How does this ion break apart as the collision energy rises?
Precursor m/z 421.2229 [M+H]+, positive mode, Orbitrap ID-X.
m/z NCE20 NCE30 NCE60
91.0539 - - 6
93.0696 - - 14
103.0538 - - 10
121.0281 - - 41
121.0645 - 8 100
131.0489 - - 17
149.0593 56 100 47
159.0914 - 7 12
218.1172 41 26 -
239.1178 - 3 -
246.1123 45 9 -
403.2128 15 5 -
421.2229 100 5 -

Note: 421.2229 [C24H29N4O3+] is the top peak at low CE, replaced by 121.0645 [C8H9O+] once the energy is high.
- What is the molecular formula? C24H28N4O3
- Structure, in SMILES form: CCOc1ccccc1C(=O)N1CCCC1C(=O)NCc1nc2ccccc2n1CC
